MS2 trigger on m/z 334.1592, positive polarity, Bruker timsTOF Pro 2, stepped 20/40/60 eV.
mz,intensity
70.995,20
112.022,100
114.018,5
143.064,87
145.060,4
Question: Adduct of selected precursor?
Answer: [M+H]+
Question: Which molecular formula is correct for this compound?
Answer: C17H23N3O2S
Question: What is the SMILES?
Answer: Cc1nc(CN(C)C(=O)NC(C)COc2cccc(C)c2)cs1
